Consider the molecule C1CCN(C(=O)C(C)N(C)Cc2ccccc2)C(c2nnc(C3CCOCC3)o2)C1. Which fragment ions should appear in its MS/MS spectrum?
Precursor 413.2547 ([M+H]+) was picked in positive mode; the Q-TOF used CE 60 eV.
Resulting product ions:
91.0550, 100 C7H7+;
148.1127, 9 C10H14N+
